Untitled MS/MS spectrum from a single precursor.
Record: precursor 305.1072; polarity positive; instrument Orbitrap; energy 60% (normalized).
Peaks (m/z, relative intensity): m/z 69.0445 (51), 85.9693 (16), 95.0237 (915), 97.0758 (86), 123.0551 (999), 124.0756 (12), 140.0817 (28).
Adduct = [M+H]+
Formula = C14H16N4O2S
Smiles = CCn1cc(C(=O)NC(=S)Nc2cccc(OC)c2)cn1
